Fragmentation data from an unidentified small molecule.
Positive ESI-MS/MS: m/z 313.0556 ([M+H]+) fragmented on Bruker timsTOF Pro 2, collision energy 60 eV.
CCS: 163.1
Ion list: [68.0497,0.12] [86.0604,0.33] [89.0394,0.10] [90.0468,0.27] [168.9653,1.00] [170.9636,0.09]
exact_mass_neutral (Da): 312.0473
Any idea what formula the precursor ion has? C13H18BrN2O2+
Which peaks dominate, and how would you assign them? 168.9653 C7H6Br+; 90.0468 C7H6+; 86.0604 C4H8NO+
Note: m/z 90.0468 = C7H6+
What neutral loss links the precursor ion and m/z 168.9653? C6H12N2O2
Predicted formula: C13H17BrN2O2
How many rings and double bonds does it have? 6
Functional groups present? amide; alcohol; secondary amine; benzene ring; pyrrolidine; aryl bromide
Proposed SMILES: CN(Cc1ccccc1Br)C(=O)C1CC(O)CN1
